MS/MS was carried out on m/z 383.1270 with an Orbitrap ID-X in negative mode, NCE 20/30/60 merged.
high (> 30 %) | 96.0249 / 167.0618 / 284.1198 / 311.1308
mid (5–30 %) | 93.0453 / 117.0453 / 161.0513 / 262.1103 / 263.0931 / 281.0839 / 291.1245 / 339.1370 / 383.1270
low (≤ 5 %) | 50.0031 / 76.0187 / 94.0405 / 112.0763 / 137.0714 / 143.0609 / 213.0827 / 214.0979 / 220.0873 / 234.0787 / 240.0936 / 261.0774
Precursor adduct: [M-H]-. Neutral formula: C18H17FN6O3. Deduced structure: CCN(CCc1cn(-c2cncc(C(=O)O)c2)nn1)C(=O)c1cncc(F)c1. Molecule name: 5-(4-{2-[N-ethyl-1-(5-fluoropyridin-3-yl)formamido]ethyl}-1H-1,2,3-triazol-1-yl)pyridine-3-carboxylic acid.
